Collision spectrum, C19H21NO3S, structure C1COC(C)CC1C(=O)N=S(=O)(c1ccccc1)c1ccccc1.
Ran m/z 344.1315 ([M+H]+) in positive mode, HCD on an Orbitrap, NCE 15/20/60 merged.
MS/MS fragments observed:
mz = 43.0178 55.0541 80.0493 81.0697 93.0572 95.0490 97.0105 124.0215 125.0056 125.0292 127.0752 218.0637 344.1315
Rel. Int. = 3 7 2 3 15 3 3 2 4 19 3 100 5
annotation = [C2H3O+] [C4H7+] - [C6H9+] - [C6H7O+] - [C6H6NS+] [C6H5OS+] [C6H7NS+] [C7H11O2+] [C12H12NOS+] [C19H22NO3S+]
